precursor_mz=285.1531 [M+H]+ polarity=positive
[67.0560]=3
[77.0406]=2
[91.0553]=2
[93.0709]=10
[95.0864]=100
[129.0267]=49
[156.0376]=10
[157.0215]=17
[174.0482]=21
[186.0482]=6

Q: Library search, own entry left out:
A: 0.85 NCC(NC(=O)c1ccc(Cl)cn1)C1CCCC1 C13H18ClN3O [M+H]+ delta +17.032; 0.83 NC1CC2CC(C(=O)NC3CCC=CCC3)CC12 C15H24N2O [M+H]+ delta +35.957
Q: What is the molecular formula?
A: C13H18F2N4O
Q: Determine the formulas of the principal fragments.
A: 174.0482 C6H6F2N3O+; 129.0267 C5H3F2N2+; 95.0864 C7H11+
Q: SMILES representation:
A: C(NC(=O)c1cc(C(F)F)ncn1)C1(N)CCCCC1
Q: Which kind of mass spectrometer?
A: Bruker timsTOF Pro 2
Q: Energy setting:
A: 40 eV
Q: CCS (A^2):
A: 168.7
